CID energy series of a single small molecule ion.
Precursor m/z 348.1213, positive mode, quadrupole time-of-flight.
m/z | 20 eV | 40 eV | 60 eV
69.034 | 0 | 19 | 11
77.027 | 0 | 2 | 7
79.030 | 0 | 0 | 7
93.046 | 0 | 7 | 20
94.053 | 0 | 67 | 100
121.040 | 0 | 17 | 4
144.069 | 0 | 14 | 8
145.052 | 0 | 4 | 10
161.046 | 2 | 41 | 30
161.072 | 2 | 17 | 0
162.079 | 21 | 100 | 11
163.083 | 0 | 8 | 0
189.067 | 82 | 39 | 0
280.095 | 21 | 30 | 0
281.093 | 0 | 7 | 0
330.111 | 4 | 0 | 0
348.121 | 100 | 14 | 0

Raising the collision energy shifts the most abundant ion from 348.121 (C17H14N7O2+) to 94.053 (C5H6N2+).
Precursor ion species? [M+H]+
Which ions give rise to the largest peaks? 280.095 C13H10N7O+, 161.072 C9H9N2O+, 161.046 C7H5N4O+, 145.052 C7H5N4+, 144.069 C9H8N2+, 121.040 C6H5N2O+, 94.053 C5H6N2+, 93.046 C5H5N2+
Composition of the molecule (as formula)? C17H13N7O2
Which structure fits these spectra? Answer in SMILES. O=C(Nc1cc(-c2nc(-c3cnc4cnccn34)no2)ccn1)C1CC1
Proposed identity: N-[4-(3-{imidazo[1,2-a]pyrazin-3-yl}-1,2,4-oxadiazol-5-yl)pyridin-2-yl]cyclopropanecarboxamide
